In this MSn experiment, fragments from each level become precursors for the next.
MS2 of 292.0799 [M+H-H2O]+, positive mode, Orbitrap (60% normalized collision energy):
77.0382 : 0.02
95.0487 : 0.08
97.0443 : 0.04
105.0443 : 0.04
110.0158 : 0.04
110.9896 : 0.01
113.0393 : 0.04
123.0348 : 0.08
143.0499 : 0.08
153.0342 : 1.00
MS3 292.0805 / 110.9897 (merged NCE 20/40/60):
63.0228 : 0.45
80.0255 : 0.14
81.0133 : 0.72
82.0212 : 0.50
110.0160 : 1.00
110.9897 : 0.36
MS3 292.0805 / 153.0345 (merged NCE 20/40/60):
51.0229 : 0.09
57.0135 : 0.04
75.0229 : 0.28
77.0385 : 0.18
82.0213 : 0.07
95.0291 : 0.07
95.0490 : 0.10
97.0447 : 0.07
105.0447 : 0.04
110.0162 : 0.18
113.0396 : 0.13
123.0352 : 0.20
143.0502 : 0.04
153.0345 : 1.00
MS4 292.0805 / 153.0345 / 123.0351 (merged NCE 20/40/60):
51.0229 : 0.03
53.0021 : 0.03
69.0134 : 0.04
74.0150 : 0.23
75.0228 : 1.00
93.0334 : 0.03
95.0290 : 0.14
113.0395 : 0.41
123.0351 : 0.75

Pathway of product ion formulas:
C15H15FNO2S+, minus C10H12FNO gives C5H3OS+
C15H15FNO2S+, minus C7H9NS gives C8H6FO2+
Composition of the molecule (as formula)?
C15H16FNO3S
Compound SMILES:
COc1ccc(C(=O)NCC(C)(O)c2cccs2)cc1F
